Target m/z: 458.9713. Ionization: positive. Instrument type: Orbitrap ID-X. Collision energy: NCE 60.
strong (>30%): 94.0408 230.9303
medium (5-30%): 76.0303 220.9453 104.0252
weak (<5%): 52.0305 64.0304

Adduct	[M+H]+
Formula	C20H11IO5
Smiles	O=C(Oc1c(-c2ccco2)oc2ccccc2c1=O)c1ccccc1I
